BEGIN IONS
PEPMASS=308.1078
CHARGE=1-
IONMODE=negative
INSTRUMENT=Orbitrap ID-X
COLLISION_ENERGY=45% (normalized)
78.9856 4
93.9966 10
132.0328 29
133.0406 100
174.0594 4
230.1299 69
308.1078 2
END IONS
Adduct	[M-H]-
Neutral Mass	309.1147
Candidate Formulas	C14H19N3O3S (+1.2 ppm), C13H21ClFNO4 (+2.5 ppm), C17H15F4N (+3.3 ppm); 21 CHNOPSFCl formulas within 5 ppm
Formula	C14H19N3O3S
Smiles	o1c(NCC2CCN(S(C)(=O)=O)CC2)nc2ccccc12
